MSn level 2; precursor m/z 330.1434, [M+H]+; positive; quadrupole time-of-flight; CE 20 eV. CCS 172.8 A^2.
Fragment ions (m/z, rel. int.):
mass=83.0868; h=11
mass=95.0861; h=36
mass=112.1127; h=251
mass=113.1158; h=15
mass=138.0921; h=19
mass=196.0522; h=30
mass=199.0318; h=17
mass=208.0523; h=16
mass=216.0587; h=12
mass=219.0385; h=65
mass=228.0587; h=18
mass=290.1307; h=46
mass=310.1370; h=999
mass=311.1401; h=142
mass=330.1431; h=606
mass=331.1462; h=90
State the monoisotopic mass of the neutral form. 329.1351
Which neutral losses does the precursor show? FH (hydrogen fluoride) to 310.1370
Deduce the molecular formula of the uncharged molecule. C15H18F3N3O2
Sum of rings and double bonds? 7
Predicted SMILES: COc1ccc(NC(=O)N2CCC(C3CC3)C2)c(C(F)(F)F)n1
